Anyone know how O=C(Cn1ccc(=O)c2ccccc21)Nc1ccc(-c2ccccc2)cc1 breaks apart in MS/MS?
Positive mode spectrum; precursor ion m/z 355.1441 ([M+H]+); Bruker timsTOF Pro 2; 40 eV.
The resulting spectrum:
130.0659:2[C9H8N+] 146.0606:100[C9H8NO+] 155.0862:14[C12H11+] 158.0609:6[C10H8NO+] 159.0684:5[C10H9NO+] 165.0703:16 167.0736:12[C12H9N+] 167.0874:7 168.0817:6[C12H10N+] 180.0816:3[C13H10N+] 181.0879:2[C13H11N+] 182.0970:62[C13H12N+] 186.0554:8[C11H8NO2+] 192.0813:3[C14H10N+] 210.0916:8[C14H12NO+] 355.1449:28[C23H19N2O2+]
Ion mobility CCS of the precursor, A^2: 192.8
